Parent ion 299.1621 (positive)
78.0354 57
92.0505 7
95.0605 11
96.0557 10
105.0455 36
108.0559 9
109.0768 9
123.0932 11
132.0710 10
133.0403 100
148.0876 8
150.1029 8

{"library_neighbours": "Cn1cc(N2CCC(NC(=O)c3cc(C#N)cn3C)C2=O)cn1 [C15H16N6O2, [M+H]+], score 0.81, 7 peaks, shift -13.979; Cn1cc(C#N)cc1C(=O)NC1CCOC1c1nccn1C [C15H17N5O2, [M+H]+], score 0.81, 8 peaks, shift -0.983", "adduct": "[M+H]+", "candidate_formulas": "C15H18N6O (+2.1 ppm), C17H27ClS (+8.8 ppm), C12H22N6OS (-9.2 ppm); 28 CHNOPSFCl formulas within 10 ppm", "formula": "C15H18N6O", "fragments": "133.0403 C7H5N2O+, 132.0710 C8H8N2+, 123.0932 C7H11N2+, 109.0768 C6H9N2+, 105.0455 C6H5N2+, 96.0557 C4H6N3+, 95.0605 C5H7N2+, 78.0354 C5H4N+", "smiles": "Cn1cc(N2CCC(NC(=O)c3cc(C#N)cn3C)C2)cn1", "instrument": "Bruker timsTOF Pro 2", "collision_energy": "60 eV", "ccs": "178.8"}
